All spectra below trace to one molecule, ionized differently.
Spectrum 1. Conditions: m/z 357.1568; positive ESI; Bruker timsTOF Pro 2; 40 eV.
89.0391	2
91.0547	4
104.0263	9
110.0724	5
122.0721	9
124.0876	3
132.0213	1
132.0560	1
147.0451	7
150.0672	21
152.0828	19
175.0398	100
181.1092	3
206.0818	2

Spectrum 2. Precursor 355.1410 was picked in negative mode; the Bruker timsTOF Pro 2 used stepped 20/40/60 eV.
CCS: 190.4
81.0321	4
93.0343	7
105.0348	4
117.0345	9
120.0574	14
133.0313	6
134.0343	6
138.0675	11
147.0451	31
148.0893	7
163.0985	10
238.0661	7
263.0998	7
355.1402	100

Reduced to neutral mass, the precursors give 356.1495 from 357.1568 as [M+H]+; 356.1483 from 355.1410 as [M-H]-.
1. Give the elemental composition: C18H20N4O4
2. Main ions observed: from the [M-H]- precursor, 163.0985 C8H11N4-; 147.0451 C9H7O2-; 138.0675 C6H8N3O-; 120.0574 C6H6N3-; 117.0345 C8H5O-
3. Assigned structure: COc1c(C(=O)N(C)CC2OCCC2c2ncn[nH]2)oc2ccccc12
